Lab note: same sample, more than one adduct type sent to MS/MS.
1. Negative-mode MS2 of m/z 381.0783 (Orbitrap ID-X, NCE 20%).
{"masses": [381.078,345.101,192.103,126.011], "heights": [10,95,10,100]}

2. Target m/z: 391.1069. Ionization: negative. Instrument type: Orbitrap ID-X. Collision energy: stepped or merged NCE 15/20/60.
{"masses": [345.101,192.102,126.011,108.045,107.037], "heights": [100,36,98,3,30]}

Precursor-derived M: 346.1089 from 381.0783 as [M+Cl]-; 346.1087 from 391.1069 as [M+HCOO]-.
{"formula": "C18H19ClN2O3", "fragments": "from the [M+HCOO]- precursor, 345.101 C18H18ClN2O3-; 192.102 C11H14NO2-", "smiles": "O=C(Nc1ccc(Cl)cc1)Nc1cccc(OCC2CCCO2)c1"}
